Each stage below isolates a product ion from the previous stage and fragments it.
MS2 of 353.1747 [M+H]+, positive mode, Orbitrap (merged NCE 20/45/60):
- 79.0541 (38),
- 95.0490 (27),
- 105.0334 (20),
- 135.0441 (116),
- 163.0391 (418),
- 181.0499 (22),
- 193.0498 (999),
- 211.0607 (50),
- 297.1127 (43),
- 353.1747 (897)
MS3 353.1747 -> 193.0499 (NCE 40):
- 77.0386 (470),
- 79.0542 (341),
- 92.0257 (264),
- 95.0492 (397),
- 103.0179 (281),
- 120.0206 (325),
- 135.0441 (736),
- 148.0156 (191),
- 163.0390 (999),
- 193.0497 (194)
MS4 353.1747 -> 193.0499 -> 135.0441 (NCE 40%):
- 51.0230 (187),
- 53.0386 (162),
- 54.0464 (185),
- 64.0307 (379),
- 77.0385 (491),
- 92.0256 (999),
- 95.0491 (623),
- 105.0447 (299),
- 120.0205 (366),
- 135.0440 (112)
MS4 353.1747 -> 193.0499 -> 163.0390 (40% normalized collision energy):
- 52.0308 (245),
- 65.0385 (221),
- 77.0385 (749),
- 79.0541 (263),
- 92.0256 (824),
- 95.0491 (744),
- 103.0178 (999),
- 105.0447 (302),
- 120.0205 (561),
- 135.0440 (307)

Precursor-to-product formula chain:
C22H25O4+ -(C12H16)-> C10H9O4+ -(C2H2O2)-> C8H7O2+
C22H25O4+ -(C12H16)-> C10H9O4+ -(CH2O)-> C9H7O3+
formula	C22H24O4
np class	Shikimates and Phenylpropanoids / Flavonoids
smiles	COc1cc(OC)c2c(c1CC=C(C)C)OC(c1ccccc1)CC2=O
name	candidone
reported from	Tephrosia candida, Pongamia pinnata, Tephrosia quercetorum and others
